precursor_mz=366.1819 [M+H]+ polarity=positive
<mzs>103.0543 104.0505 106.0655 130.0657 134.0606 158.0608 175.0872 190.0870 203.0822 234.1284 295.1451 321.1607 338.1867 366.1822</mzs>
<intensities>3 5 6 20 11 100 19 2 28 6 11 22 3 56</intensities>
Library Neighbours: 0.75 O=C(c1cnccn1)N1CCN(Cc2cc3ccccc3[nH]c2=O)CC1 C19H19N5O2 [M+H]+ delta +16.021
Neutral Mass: 365.1739
Formula: C21H23N3O3
Neutral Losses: CH3NO (formamide (or NH3 + CO)) to 321.1607
Smiles: NC1CCc2cc(C(=O)N3CCOC(c4ccccc4)C3)ccc2NC1=O
Instrument: Bruker timsTOF Pro 2
Collision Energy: stepped 20/40/60 eV
Ccs: 205.2
